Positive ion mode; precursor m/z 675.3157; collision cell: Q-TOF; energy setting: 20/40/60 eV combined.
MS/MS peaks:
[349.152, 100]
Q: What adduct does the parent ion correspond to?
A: [2M+Na]+
Q: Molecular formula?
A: C19H22N2O3
Q: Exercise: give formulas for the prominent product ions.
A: 349.152 C19H22N2NaO3+
